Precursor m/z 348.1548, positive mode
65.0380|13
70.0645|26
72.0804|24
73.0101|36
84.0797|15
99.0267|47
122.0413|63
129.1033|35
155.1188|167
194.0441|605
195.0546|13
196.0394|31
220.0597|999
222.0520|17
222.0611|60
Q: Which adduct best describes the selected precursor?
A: [M+H]+
Q: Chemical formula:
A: C18H22FN3OS
Q: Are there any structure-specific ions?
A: 70.0645 = pyrrolinium (proline/pyrrolidine immonium)
Q: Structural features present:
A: amide, secondary amine, benzene ring, pyrrolidine, thiazole, aryl fluoride
Q: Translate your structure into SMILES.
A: Cc1nc(-c2ccc(F)cc2)sc1C(C)NCC(=O)N1CCCC1
Q: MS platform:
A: Bruker timsTOF Pro 2
Q: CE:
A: 20/40/60 eV combined
Q: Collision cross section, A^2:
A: 264.4
